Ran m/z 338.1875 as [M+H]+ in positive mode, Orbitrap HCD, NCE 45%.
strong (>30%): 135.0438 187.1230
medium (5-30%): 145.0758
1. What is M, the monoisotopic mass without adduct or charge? 337.1790
2. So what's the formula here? C20H23N3O2
3. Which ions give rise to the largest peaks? 187.1230 C12H15N2+; 145.0758 C9H9N2+; 135.0438 C8H7O2+
4. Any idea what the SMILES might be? CCCn1c(CCNC(=O)c2ccccc2OC)nc2ccccc21
